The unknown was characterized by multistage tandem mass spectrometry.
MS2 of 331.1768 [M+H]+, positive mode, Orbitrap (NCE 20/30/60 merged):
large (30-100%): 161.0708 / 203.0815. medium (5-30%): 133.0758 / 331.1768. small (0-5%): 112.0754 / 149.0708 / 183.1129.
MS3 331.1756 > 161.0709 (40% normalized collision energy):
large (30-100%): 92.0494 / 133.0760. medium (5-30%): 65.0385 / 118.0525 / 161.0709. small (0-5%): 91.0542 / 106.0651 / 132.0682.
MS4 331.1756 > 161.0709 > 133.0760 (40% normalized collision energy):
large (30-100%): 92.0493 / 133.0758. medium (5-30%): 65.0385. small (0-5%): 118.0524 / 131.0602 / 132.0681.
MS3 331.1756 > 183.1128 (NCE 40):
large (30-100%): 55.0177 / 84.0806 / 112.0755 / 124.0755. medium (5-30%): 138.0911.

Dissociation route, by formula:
C17H23N4O3+ -(C8H14N2O2)-> C9H9N2O+ -(CO)-> C8H9N2+
C17H23N4O3+ -(C8H8N2O)-> C9H15N2O2+
FORMULA	C17H22N4O3
SMILES	c1cccc2c1n(CCC(=O)N1CCCC(C(N)=O)C1)c(=O)n2C
